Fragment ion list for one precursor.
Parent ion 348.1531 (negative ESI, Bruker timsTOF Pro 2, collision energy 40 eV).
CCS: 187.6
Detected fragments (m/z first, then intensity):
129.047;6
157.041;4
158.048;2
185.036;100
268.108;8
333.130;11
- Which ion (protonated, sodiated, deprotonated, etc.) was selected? [M-H]-
- Neutral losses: CH3 (a methyl radical) to 333.130
- Which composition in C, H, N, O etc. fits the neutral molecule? C18H21F2N3O2
- Compound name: 1-(2,2-difluoroethyl)-N-(8-methoxyquinolin-5-yl)piperidine-4-carboxamide
- Structure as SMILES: COc1ccc(NC(=O)C2CCN(CC(F)F)CC2)c2cccnc12
